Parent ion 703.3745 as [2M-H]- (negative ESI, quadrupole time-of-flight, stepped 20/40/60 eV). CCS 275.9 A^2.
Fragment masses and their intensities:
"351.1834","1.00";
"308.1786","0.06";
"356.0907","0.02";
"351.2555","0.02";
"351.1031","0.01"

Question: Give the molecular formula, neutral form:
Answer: C20H24N4O2
Question: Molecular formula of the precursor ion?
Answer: C40H47N8O4-
Question: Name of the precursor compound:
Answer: 2-[1-(2-methyl-3-phenylcyclopropanecarbonyl)piperidin-4-yl]-1H-imidazole-4-carboxamide
Question: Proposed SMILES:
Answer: CC1C(C(=O)N2CCC(c3nc(C(N)=O)c[nH]3)CC2)C1c1ccccc1
